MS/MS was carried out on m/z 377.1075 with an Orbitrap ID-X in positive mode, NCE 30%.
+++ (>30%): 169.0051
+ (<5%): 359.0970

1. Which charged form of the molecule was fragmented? [M+H]+
2. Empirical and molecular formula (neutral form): C19H18ClFN2O3
3. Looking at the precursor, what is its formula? C19H19ClFN2O3+
4. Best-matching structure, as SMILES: COc1ccc(Cl)cc1C(=O)NCC1CC(=O)N(c2ccc(F)cc2)C1
